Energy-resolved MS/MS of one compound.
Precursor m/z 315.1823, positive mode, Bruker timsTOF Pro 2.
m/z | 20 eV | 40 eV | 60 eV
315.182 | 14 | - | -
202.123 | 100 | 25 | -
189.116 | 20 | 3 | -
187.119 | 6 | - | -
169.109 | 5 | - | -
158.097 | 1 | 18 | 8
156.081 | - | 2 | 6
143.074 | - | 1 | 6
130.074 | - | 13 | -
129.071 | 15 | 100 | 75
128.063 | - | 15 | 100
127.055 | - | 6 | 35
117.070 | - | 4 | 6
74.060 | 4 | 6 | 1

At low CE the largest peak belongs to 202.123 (C13H16NO+); by high CE, 128.063 (C10H8+) is largest.
{"adduct": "[M+H]+", "formula": "C17H22N4O2", "smiles": "CN(C)c1noc(CN2CCOC3(CCc4ccccc43)C2)n1"}
